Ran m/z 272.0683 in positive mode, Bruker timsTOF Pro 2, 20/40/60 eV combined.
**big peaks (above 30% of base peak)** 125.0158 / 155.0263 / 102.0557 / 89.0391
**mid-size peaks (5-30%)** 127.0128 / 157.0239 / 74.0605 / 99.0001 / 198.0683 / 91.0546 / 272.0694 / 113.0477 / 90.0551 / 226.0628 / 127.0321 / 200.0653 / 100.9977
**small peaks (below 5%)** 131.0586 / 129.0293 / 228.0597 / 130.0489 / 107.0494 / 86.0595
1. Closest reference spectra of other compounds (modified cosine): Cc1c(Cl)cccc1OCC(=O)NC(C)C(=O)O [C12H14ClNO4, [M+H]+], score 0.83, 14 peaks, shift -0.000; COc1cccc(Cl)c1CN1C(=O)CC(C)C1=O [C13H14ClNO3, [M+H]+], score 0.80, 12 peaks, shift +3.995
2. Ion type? [M+H]+
3. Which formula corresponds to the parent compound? C12H14ClNO4
4. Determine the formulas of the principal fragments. 155.0263 C8H8ClO+, 125.0158 C7H6Cl+, 102.0557 C4H8NO2+
5. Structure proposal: Cc1cc(Cl)ccc1OCC(=O)N(C)CC(=O)O
